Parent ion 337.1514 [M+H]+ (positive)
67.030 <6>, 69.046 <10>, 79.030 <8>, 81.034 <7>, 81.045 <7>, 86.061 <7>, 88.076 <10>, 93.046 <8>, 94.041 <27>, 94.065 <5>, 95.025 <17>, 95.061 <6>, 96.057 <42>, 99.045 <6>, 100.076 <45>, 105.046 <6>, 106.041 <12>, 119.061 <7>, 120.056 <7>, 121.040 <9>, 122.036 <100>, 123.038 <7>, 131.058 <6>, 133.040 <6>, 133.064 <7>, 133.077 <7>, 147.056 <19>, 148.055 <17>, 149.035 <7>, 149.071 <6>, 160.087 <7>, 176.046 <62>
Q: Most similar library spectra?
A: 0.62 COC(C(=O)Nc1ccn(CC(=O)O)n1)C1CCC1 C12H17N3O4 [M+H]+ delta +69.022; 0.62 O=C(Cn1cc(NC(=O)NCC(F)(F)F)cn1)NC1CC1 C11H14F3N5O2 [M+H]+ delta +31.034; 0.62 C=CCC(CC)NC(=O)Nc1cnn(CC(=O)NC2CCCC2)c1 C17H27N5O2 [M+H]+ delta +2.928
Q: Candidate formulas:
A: C10H23F3N4O3S (-0.5 ppm), C21H18F2N2 (+0.9 ppm), C15H20N4O5 (+2.2 ppm), C12H24N4O5S (-7.8 ppm), C12H21F5N2O3 (-9.3 ppm); 49 CHNOPSFCl formulas within 10 ppm
Q: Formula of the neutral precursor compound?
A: C15H20N4O5
Q: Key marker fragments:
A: 100.076 = methylene-morpholinium
Q: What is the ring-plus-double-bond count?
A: 8
Q: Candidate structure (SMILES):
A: O=C(Cn1cc(NC(=O)C2(C(=O)O)CCC2)cn1)N1CCOCC1
Q: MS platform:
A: Bruker timsTOF Pro 2
Q: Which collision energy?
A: 60 eV
Q: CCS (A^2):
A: 187.3
